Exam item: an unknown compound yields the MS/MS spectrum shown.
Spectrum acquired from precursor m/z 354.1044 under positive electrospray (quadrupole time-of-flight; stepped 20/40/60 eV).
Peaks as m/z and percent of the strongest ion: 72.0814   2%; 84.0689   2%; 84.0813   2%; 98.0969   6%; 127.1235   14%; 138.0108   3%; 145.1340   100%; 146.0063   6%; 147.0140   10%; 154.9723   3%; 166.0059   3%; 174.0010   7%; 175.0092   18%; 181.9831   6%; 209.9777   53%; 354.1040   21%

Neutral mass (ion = [M+H]+): 354.1044 - 1.0073 = 353.0971 Da.
Tolerance 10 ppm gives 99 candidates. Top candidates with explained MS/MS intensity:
C16H20ClN3O2S +1.8 ppm, 100%
C9H19F3N3O6P +2.2 ppm, 97%
C15H20N3O3PS +2.3 ppm, 100%
Fragment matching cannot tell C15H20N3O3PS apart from C16H20ClN3O2S; the correct formula is C16H20ClN3O2S (+1.8 ppm, RDBE 8).
Subformula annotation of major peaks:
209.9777 C9H5ClNOS+, loss of C7H16N2O
181.9831 C8H5ClNS+, loss of C8H16N2O2
174.0010 C9H4NOS+, loss of C7H17ClN2O
147.0140 C8H5NS+, loss of C8H16ClN2O2
146.0063 C8H4NS+, loss of C8H17ClN2O2
145.1340 C7H17N2O+, loss of C9H4ClNOS
127.1235 C7H15N2+, loss of C9H6ClNO2S
98.0969 C6H12N+, loss of C10H9ClN2O2S
Bond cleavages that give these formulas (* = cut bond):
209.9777 *C(=O)c1c[nH]cc1-c1ccc(Cl)s1
181.9831 *c1c[nH]cc1-c1ccc(Cl)s1
174.0010 *C(=O)c1c[nH]cc1-c1ccc(*)s1
147.0140 *c1ccc(-c2c[nH]cc2*)s1
Here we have (2S)-1-{4-[4-(5-chlorothiophen-2-yl)-1H-pyrrole-3-carbonyl]piperazin-1-yl}propan-2-ol, C16H20ClN3O2S, whose SMILES is CC(O)CN1CCN(C(=O)c2c[nH]cc2-c2ccc(Cl)s2)CC1.
